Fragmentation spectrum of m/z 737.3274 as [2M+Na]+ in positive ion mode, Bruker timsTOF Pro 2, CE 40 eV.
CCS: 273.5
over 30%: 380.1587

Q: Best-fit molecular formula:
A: C19H23N3O4
Q: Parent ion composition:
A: C38H46N6NaO8+
Q: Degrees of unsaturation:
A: 10
